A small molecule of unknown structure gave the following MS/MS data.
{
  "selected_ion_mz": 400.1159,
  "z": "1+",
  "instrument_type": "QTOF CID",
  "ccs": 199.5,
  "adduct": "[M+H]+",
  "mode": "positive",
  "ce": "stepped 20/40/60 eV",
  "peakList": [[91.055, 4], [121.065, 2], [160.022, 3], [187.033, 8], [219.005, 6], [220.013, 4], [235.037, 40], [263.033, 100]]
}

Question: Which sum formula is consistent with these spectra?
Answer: C20H21N3O2S2
Question: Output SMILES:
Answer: COc1ccccc1CNC(=O)CSc1ncnc2sc3c(c12)CCCC3
